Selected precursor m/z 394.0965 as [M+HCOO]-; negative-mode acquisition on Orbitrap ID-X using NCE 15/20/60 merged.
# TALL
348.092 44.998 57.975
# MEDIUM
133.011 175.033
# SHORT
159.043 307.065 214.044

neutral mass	349.0997
formula	C18H15N5OS
rdbe	14
smiles	C(NC(=O)c1cccnc1)c1c(-c2ccccc2)nc2sc(C)nn12
name	N-({2-METHYL-6-PHENYLIMIDAZO[2,1-B][1,3,4]THIADIAZOL-5-YL}METHYL)PYRIDINE-3-CARBOXAMIDE
